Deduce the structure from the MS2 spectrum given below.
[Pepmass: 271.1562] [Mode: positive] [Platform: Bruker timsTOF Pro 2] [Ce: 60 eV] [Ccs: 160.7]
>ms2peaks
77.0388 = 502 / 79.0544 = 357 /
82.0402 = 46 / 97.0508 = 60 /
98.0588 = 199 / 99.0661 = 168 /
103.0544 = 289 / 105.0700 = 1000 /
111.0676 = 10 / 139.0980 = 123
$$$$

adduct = [M+H]+
diagnostic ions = 77.0388 = phenyl
formula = C15H18N4O
groups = amide; benzene ring
name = N-(4-cyclopropyl-5-methyl-4H-1,2,4-triazol-3-yl)-2-(4-methylphenyl)acetamide
smiles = Cc1ccc(CC(=O)Nc2nnc(C)n2C2CC2)cc1
